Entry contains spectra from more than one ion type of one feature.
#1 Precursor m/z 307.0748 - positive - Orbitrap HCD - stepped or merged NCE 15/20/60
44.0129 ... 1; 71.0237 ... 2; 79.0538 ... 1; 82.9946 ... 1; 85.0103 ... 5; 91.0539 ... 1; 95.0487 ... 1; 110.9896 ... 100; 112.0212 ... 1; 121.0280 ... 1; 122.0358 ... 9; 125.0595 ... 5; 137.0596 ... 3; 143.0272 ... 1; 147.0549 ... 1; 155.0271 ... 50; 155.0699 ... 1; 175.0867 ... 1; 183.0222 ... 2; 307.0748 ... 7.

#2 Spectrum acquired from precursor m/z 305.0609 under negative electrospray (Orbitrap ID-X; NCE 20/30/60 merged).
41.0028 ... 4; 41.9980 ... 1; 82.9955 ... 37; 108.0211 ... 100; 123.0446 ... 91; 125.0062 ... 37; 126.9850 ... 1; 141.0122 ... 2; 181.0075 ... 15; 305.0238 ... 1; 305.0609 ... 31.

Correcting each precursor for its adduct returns 306.0675 from 307.0748 as [M+H]+, 306.0682 from 305.0609 as [M-H]-.
- State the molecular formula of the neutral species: C14H14N2O4S
- Label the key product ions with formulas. from the [M-H]- precursor, 181.0075 C7H5N2O2S-, 123.0446 C7H7O2-, 108.0211 C6H4O2-, 82.9955 C4H3S-, 41.0028 C2HO-
- Give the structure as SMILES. COc1ccccc1OCC(=O)NNC(=O)c1cccs1
